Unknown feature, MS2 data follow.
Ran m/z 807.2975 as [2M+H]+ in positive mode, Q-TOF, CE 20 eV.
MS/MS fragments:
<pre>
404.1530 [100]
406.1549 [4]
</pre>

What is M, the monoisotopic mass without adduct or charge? 403.1453
Interpret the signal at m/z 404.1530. C21H26NO5S+
What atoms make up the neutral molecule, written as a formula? C21H25NO5S
What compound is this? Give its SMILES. CC(CN(Cc1ccccc1)C(=O)c1ccc(S(=O)(=O)C(C)C)cc1)C(=O)O
Proper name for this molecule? 3-{N-benzyl-1-[4-(propane-2-sulfonyl)phenyl]formamido}-2-methylpropanoic acid
